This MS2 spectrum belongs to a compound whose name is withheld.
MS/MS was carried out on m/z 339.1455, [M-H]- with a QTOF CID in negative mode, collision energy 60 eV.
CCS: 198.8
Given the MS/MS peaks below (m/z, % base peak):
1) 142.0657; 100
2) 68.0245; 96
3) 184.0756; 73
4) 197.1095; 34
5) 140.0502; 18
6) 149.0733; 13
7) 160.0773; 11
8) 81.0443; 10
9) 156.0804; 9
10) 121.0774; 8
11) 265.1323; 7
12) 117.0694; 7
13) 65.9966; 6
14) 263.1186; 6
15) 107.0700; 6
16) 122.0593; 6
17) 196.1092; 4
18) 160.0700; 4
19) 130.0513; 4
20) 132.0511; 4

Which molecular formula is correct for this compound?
C18H20N4O3
What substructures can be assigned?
carboxylic acid; amide; benzene ring
Structure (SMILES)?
O=C(NC1CC(C(=O)O)CC1n1ccnn1)c1ccc(C2CC2)cc1
Compound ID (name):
(3R,4S)-3-(4-cyclopropylbenzamido)-4-(1H-1,2,3-triazol-1-yl)cyclopentane-1-carboxylic acid
